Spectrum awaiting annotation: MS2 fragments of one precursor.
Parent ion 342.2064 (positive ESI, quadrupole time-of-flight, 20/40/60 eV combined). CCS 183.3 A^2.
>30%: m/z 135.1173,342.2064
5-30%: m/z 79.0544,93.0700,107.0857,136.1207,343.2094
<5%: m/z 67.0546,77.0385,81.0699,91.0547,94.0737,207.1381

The [M+H]+ assignment implies a neutral mass of 342.2064 - 1.0073 = 341.1991 Da.
Taking C21H27NO3 from the 30 candidates at 10 ppm (+0.1 ppm error, RDBE 9).
Peak-by-peak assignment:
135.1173 C10H15+, loss of C11H13NO3
107.0857 C8H11+, loss of C13H17NO3
93.0700 C7H9+, loss of C14H19NO3
79.0544 C6H7+, loss of C15H21NO3
77.0385 C6H5+, loss of C15H23NO3; phenyl
Substructures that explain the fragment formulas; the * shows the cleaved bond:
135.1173 *C12CC3CC(CC(C3)C1)C2
79.0544 *c1cccc(*)c1
77.0385 *c1cccc(*)c1
Output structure C1C2CC3CC(C2)CC1(C(=O)N1CCOC(c2cccc(O)c2)C1)C3, formula C21H27NO3.
